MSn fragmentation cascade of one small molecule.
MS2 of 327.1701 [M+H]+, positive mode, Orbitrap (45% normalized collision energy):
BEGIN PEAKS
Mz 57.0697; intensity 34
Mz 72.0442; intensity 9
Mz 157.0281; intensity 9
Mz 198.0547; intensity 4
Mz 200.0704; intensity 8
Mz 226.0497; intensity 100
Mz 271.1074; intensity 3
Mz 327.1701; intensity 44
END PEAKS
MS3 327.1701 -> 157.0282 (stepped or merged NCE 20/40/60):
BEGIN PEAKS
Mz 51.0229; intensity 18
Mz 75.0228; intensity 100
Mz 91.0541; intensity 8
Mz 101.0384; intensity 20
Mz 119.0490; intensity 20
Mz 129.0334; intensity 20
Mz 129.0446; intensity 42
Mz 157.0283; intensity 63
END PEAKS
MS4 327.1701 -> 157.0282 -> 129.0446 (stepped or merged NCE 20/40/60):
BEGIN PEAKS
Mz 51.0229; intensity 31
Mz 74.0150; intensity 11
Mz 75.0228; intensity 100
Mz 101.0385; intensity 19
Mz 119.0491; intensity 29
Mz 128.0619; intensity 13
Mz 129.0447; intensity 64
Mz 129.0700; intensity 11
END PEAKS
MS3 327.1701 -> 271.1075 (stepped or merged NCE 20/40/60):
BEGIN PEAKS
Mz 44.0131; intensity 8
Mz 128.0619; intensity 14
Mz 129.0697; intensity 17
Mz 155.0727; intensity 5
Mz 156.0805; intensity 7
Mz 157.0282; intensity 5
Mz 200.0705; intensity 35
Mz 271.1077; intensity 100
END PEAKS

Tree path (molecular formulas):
C19H23N2O3+ -(C4H8)-> C15H15N2O3+
FORMULA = C19H22N2O3
SMILES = CCCCN(CC)C(=O)c1cc2c(=O)oc3ccccc3c2n1C
NAME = N-BUTYL-N-ETHYL-1-METHYL-4-OXO-1H,4H-CHROMENO[4,3-B]PYRROLE-2-CARBOXAMIDE
